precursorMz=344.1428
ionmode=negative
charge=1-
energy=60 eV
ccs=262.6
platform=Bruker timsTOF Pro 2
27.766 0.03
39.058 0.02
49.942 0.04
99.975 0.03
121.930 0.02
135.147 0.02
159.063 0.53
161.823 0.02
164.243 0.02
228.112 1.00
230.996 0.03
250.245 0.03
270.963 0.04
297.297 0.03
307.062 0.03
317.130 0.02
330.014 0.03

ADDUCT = [M-H]-
CANDIDATE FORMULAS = C18H20FN3O3 (+3.5 ppm), C10H25ClFN7OS (-3.8 ppm), C14H24F4NO2P (+5.8 ppm), C21H19N3O2 (+6.8 ppm), C13H29ClNO5P (+8.4 ppm); 58 CHNOPSFCl formulas within 10 ppm
FORMULA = C18H20FN3O3
PRECURSOR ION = C18H19FN3O3-
FRAGMENTS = 228.112 C13H14N3O-
SMILES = Cn1nc(C(=O)NC2(C(=O)O)CCCCC2)cc1-c1ccc(F)cc1
